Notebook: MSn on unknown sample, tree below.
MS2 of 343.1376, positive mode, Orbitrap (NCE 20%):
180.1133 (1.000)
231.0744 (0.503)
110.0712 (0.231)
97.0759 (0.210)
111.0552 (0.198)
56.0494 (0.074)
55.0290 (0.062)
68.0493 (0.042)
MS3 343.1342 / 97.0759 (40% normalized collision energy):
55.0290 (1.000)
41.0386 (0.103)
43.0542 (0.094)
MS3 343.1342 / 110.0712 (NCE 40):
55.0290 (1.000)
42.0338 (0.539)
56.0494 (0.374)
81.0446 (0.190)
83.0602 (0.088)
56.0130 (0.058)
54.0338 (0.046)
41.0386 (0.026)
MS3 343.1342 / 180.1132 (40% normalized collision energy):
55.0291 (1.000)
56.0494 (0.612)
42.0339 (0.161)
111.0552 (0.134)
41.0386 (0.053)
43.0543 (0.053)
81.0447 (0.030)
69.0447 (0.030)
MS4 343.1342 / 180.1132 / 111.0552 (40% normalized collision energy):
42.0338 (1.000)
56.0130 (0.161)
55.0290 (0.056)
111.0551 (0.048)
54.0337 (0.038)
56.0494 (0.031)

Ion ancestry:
C15H18F3N4O2+, minus C10H9F3N2O2 gives C5H9N2+
C15H18F3N4O2+, minus C10H10F3NO2 gives C5H8N3+
C15H18F3N4O2+, minus C6H4F3NO gives C9H14N3O+, minus C4H7N gives C5H7N2O+
Precursor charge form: [M+H]+. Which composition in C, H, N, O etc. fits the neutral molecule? C15H17F3N4O2. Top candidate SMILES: CC(C)c1noc(CN2CC(Oc3ccnc(C(F)(F)F)c3)C2)n1.
